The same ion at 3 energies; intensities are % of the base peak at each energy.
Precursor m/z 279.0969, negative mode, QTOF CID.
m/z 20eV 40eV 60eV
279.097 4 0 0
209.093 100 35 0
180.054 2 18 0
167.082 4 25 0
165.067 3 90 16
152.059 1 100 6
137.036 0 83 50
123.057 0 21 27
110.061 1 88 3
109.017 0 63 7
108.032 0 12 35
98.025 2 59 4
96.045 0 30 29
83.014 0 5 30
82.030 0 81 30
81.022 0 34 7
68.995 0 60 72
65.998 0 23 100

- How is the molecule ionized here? [M-H]-
- Fragment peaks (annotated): 209.093 C10H13N2O3-; 180.054 C8H8N2O3-; 167.082 C8H11N2O2-; 165.067 C8H9N2O2-; 152.059 C7H8N2O2-; 137.036 C6H5N2O2-; 123.057 C6H7N2O-; 110.061 C6H8NO-
- Give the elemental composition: C11H15F3N2O3
- Give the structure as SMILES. CCc1noc(C)c1C(=O)NCC(C)(O)C(F)(F)F
- Library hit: 3-ethyl-5-methyl-N-(3,3,3-trifluoro-2-hydroxy-2-methylpropyl)-1,2-oxazole-4-carboxamide
